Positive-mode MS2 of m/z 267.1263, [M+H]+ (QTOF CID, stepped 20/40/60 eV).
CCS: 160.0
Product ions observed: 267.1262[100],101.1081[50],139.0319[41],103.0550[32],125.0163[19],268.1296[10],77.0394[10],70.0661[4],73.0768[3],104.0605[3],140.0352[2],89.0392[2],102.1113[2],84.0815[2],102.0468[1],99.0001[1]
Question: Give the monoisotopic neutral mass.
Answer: 266.1186
Question: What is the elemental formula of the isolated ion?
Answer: C14H20ClN2O+
Question: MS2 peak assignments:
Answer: 139.0319 C8H8Cl+, 125.0163 C7H6Cl+, 103.0550 C8H7+, 101.1081 C5H13N2+, 77.0394 C6H5+, 73.0768 C3H9N2+, 70.0661 C4H8N+
Question: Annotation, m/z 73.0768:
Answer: C3H9N2+
Question: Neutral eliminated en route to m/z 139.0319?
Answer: C6H12N2O
Question: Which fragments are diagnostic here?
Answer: 125.0163 = chlorobenzyl, 77.0394 = phenyl, 70.0661 = pyrrolinium (proline/pyrrolidine immonium)
Question: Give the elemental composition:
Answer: C14H19ClN2O
Question: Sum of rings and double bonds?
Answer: 6
Question: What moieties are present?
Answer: amide; secondary amine; benzene ring; pyrrolidine; aryl chloride
Question: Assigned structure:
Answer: CN(C(=O)CCc1ccccc1Cl)C1CCNC1
